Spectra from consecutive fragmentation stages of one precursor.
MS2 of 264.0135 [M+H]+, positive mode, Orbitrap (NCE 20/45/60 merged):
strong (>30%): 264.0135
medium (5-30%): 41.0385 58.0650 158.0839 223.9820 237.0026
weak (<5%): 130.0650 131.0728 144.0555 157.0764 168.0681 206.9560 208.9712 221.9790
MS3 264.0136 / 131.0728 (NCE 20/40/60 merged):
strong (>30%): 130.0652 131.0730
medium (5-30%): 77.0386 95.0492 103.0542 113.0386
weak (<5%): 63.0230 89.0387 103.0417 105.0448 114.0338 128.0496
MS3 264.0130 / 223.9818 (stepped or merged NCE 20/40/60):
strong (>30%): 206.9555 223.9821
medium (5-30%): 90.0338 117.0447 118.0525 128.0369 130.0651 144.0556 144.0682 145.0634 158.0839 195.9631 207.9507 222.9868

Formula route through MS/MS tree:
C11H11BrN3+, minus C3H4 gives C8H7BrN3+
State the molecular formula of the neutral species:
C11H10BrN3
Predicted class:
Organoheterocyclic compounds > Diazanaphthalenes > Benzodiazines
Deduced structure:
C=CCNc1ncnc2ccc(Br)cc12
What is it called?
SMER28
